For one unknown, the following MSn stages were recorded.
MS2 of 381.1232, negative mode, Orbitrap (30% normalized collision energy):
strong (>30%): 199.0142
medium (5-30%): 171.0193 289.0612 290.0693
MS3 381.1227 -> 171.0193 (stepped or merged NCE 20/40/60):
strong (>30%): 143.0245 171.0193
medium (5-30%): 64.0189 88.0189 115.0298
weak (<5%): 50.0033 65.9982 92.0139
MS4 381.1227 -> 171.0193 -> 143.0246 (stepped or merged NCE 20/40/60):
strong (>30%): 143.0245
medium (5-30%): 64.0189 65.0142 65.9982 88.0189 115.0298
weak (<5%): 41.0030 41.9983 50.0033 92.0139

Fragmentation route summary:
C24H17N2O3- -(C15H14O)-> C9H3N2O2- -(CO)-> C8H3N2O-
1. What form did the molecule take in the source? [M-H]-
2. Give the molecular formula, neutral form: C24H18N2O3
3. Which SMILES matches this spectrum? N#Cc1c[nH]c2cc(OCc3ccccc3)c(OCc3ccccc3)cc2c1=O
